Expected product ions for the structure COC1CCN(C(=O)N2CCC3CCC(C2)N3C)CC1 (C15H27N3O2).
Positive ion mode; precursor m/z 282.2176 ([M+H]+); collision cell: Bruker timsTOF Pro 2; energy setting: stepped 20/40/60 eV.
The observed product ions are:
282.2182		100 <C15H28N3O2+>
167.1185		89 <C9H15N2O+>
111.0555		10 <C5H7N2O+>
99.0556		7 <C4H7N2O+>
142.0867		7 <C7H12NO2+>
125.0711		6 <C6H9N2O+>
81.0698		5 <C6H9+>
113.0715		5 <C5H9N2O+>
79.0543		4 <C6H7+>
82.0667		4 <C5H8N+>
70.0651		3 <C4H8N+>
152.0947		3 <C8H12N2O+>
